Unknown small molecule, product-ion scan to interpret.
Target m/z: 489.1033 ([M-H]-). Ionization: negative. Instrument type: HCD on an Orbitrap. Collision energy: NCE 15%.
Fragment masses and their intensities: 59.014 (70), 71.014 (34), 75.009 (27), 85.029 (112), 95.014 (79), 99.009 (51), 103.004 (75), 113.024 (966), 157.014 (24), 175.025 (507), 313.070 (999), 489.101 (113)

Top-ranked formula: C23H22O12. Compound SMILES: COc1ccc(-c2cc(=O)c3c(O)c(OC)c(OC4OC(C(=O)O)C(O)C(O)C4O)cc3o2)cc1. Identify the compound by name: Comanthoside B.
